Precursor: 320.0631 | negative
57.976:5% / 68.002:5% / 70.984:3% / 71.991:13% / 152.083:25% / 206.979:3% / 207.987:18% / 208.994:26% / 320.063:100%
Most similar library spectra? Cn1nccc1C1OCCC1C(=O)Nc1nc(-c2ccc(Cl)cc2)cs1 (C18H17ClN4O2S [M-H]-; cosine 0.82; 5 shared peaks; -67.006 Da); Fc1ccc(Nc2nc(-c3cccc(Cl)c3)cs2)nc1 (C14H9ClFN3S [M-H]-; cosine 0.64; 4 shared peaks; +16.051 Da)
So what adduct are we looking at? [M-H]-
Candidate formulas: C15H16ClN3OS (+0.4 ppm), C21H8FN3 (+0.5 ppm), C10H19ClF2NO4P (-1.4 ppm), C12H11N5O6 (-1.7 ppm), C12H17ClFN3O2S (-3.2 ppm); 34 CHNOPSFCl formulas within 5 ppm
Based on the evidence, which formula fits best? C15H16ClN3OS
What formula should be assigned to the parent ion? C15H15ClN3OS-
In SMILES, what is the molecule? N1(CC(=O)Nc2nc(-c3ccc(Cl)cc3)cs2)CCCC1
Instrument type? Orbitrap ID-X, MSn scans merged into one pseudo-MS2
Collision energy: stepped or merged NCE 20/40/45/60
